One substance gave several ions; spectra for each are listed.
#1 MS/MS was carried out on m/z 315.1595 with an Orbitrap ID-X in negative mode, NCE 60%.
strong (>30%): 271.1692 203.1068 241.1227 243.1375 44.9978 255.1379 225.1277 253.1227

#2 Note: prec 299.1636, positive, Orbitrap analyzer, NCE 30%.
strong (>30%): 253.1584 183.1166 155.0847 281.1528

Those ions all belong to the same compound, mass 316.1668 from 315.1595 as [M-H]-, 316.1669 from 299.1636 as [M+H-H2O]+.
Question: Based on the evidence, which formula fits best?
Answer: C19H24O4
Question: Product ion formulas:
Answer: from the [M-H]- precursor, 271.1692 C18H23O2-, 243.1375 C16H19O2-, 241.1227 C16H17O2-, 203.1068 C13H15O2-, 44.9978 CHO2-
Question: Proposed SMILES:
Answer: C=CC1(C)C=C2C(=O)OC(=O)C3=C(CCCC3(C)C)C2(O)CC1
Question: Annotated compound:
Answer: 11a-Hydroxy-4,4,9-trimethyl-9-vinyl-1,2,3,4,9,10,11,11a-octahydrodibenzo[c,e]oxepine-5,7-dione
